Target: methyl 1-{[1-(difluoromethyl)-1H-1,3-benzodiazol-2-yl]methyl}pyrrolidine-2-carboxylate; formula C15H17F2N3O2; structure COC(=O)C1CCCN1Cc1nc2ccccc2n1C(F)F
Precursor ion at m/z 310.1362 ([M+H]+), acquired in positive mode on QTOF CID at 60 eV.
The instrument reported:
181.058:5 C9H7F2N2+, 161.052:7, 142.087:11 C7H12NO2+, 131.061:6, 114.092:100 C6H12NO+, 84.082:60 C5H10N+, 83.074:5 C5H9N+, 82.066:6 C5H8N+
